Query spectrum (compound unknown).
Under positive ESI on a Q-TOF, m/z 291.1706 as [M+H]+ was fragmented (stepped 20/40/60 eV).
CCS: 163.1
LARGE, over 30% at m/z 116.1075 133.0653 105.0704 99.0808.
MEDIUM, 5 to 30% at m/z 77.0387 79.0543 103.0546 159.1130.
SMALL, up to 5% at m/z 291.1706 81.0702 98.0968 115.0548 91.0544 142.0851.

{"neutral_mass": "290.1630", "fragments": "133.0653 C9H9O+, 116.1075 C6H14NO+, 105.0704 C8H9+", "diagnostic_ions": "77.0387 = phenyl", "formula": "C16H22N2O3", "name": "1-(3,4-dihydro-2H-1-benzopyran-4-yl)-3-[1-(oxolan-2-yl)ethyl]urea", "smiles": "CC(NC(=O)NC1CCOc2ccccc21)C1CCCO1"}
